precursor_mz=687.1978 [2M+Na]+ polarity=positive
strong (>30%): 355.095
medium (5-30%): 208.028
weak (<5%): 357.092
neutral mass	332.1040
formula	C16H17ClN4O2
smiles	Nc1nccnc1C(=O)NC1(Cc2ccc(Cl)cc2)CCOC1
instrument	Bruker timsTOF Pro 2
collision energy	40 eV
ccs	277.6
